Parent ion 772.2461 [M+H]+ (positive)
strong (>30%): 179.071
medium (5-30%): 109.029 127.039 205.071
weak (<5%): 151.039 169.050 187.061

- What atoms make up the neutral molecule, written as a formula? C37H41NO17
- Which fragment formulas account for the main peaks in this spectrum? 205.071 C8H13O6+; 187.061 C8H11O5+; 179.071 C10H11O3+; 169.050 C8H9O4+; 127.039 C6H7O3+; 109.029 C6H5O2+
- Putative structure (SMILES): COc1cc(C)c(C(=O)Oc2cc(C)c(C(=O)Oc3cc(C)c(C(=O)NC(C)C(=O)O)c(O)c3)c(OC3OC(CO)C(O)C(O)C3OC(C)=O)c2)c(OC)c1
- Title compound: Amidepsine H
- MS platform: Orbitrap ID-X
- Collision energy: NCE 20%
